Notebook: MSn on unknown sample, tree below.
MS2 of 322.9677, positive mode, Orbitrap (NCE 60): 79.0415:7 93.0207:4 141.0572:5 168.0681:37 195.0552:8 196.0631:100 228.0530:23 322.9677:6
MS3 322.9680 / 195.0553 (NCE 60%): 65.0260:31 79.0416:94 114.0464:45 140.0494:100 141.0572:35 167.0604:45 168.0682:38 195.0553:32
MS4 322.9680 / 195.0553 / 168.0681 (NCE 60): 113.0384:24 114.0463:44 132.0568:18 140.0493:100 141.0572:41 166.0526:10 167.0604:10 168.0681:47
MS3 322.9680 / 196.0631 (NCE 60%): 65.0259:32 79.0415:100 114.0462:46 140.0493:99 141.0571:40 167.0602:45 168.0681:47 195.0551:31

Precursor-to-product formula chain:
C12H8IN2O+, minus HI gives C12H7N2O+
C12H8IN2O+, minus I gives C12H8N2O+
- Which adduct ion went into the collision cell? [M+H]+
- Composition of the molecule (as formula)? C12H7IN2O
- Enter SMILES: Ic1ccc(-c2nc3ncccc3o2)cc1
